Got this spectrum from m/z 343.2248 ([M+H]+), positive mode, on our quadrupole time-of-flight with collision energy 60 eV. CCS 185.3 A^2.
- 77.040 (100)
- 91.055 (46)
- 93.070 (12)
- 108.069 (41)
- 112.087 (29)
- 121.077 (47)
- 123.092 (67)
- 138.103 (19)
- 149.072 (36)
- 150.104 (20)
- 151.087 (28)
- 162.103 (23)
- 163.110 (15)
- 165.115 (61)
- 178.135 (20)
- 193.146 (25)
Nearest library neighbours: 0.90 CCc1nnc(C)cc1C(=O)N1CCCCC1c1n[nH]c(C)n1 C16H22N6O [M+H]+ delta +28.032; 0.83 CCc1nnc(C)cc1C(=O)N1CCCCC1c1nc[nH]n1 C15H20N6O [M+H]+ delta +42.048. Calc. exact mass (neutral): 342.2168. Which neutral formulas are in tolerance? C18H26N6O (+2.1 ppm), C17H31ClN4O (-3.3 ppm), C17H30N2O5 (+6.0 ppm), C15H30N6OS (-7.8 ppm); 26 CHNOPSFCl formulas within 10 ppm. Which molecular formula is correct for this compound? C18H26N6O. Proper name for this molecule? 3-ethyl-6-methyl-4-{2-[5-(propan-2-yl)-1H-1,2,4-triazol-3-yl]piperidine-1-carbonyl}pyridazine. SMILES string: CCc1nnc(C)cc1C(=O)N1CCCCC1c1n[nH]c(C(C)C)n1.
